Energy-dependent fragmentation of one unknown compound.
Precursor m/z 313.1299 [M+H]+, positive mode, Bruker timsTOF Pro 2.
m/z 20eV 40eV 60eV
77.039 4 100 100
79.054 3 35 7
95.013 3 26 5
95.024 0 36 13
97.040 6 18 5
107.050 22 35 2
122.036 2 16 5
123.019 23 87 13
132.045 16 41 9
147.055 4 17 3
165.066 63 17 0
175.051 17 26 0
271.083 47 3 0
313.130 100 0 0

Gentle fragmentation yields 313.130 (C16H17N4O3+) as the main ion, while stronger fragmentation makes 77.039 (C6H5+) the main ion.
1. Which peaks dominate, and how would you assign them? 271.083 C13H11N4O3+; 175.051 C9H7N2O2+; 147.055 C8H7N2O+; 107.050 C7H7O+; 97.040 C4H5N2O+; 95.024 C4H3N2O+; 79.054 C6H7+; 77.039 C6H5+
2. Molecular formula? C16H16N4O3
3. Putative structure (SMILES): c1cc(-c2nc(COc3ccccc3)no2)nn(CCC)c1=O
4. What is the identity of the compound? 6-[3-(phenoxymethyl)-1,2,4-oxadiazol-5-yl]-2-propyl-2,3-dihydropyridazin-3-one
